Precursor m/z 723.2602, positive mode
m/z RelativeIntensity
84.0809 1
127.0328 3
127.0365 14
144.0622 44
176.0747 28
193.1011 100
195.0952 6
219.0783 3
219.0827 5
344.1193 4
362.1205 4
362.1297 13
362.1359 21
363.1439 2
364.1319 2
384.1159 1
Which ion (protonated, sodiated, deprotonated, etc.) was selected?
[2M+H]+
Based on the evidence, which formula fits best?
C15H21F2N3O3S
Which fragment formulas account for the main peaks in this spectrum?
144.0622 C7H8F2N+; 127.0328 C5H7N2S+
Anyone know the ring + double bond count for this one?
6
Proposed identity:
1-[(2,4-difluorophenyl)methyl]-3-[1-(ethanesulfonyl)piperidin-4-yl]urea
Structure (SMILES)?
N(C(=O)NCc1ccc(F)cc1F)C1CCN(S(=O)(=O)CC)CC1
MS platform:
Bruker timsTOF Pro 2
Which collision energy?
40 eV
CCS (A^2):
257.8
